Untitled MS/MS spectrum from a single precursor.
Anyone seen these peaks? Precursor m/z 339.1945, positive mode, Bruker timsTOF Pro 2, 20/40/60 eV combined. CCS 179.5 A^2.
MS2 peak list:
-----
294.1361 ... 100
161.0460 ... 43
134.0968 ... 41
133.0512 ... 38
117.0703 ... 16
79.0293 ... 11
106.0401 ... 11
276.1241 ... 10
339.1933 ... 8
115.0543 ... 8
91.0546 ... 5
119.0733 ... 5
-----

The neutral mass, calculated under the [M+NH4]+ assumption, is 339.1945 - 18.0338 = 321.1607 Da.
Note: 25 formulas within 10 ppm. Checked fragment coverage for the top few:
C16H24N3O2P +0.2 ppm, 100%
C13H25FN3O3P -3.4 ppm, 100%
C15H23N5OS -5.2 ppm, 100%
C12H24FN5O2S -8.7 ppm, 100%
Spectrum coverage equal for C15H23N5OS and C16H24N3O2P. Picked C15H23N5OS, -5.2 ppm, RDBE 7.
Fragment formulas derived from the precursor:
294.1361 C13H20N5OS+, loss of C2H7N
276.1241 C13H18N5S+, loss of C2H9NO
119.0733 C8H9N+, loss of C7H18N5OS
79.0293 C4H3N2+, loss of C11H24N4OS
Compound: n1c(C)c(CNC(=O)NC(CC)c2nccs2)c(C)n1CC; Formula: C15H23N5OS
